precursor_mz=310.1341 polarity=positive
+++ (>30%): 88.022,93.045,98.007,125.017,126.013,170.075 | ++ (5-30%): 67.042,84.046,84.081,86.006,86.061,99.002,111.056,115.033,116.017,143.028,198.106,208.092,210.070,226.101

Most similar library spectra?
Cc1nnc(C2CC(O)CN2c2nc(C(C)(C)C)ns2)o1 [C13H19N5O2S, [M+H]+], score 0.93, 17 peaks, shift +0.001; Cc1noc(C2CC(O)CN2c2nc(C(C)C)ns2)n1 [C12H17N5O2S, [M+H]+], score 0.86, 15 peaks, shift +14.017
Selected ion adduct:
[M+H]+
Which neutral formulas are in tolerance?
C13H19N5O2S (+2.8 ppm), C18H16FN3O (-3.0 ppm), C20H20ClN (-5.2 ppm); 33 CHNOPSFCl formulas within 10 ppm
Based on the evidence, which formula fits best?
C13H19N5O2S
Precursor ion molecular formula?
C13H20N5O2S+
Tentative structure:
Cc1noc(C2CC(O)CN2c2nc(C(C)(C)C)ns2)n1
Which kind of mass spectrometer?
Bruker timsTOF Pro 2
Which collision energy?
60 eV
CCS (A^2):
168.9
